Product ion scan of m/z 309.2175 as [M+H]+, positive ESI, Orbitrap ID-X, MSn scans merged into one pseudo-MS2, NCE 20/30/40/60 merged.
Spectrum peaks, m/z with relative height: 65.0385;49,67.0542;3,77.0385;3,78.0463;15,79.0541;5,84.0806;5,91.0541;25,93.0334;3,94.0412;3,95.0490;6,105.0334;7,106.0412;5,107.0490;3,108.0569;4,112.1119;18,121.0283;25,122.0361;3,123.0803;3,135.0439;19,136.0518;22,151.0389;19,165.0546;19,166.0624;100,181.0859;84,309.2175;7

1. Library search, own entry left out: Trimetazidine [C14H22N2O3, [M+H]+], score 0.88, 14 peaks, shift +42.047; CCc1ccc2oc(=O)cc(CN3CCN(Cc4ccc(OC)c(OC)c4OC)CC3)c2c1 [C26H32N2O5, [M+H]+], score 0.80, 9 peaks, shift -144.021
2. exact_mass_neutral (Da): 308.2100
3. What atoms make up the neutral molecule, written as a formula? C17H28N2O3
4. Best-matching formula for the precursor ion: C17H29N2O3+
5. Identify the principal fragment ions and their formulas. 181.0859 C10H13O3+; 166.0624 C9H10O3+; 165.0546 C9H9O3+; 151.0389 C8H7O3+; 136.0518 C8H8O2+; 121.0283 C7H5O2+; 91.0541 C7H7+; 65.0385 C5H5+
6. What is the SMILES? CCN1CCCC1CNCc1ccc(OC)c(OC)c1OC
